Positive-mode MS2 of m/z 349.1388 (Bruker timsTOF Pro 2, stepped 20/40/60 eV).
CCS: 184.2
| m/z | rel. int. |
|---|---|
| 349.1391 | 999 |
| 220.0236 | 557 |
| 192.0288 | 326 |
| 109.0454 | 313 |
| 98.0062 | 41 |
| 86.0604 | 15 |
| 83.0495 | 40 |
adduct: [M+H]+
precursor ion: C18H22FN2O2S+
diagnostic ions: 109.0454 = fluorobenzyl
formula: C18H21FN2O2S
rdbe: 9
groups: amide; benzene ring; thiazole; aryl fluoride
smiles: c1(Cc2ncc(C(=O)N(CC)CC3CCOC3)s2)ccc(F)cc1
